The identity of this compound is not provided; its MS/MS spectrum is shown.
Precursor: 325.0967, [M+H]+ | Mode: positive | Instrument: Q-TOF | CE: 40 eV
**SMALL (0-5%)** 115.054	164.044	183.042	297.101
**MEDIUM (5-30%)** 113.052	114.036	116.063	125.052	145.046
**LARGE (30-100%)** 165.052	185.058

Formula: C16H12F4N2O
Groups: amide; benzene ring; pyridine; trifluoromethyl; aryl fluoride
Smiles: O=C(Nc1ccncc1F)C1(c2ccc(C(F)(F)F)cc2)CC1
Name: N-(3-fluoropyridin-4-yl)-1-[4-(trifluoromethyl)phenyl]cyclopropane-1-carboxamide
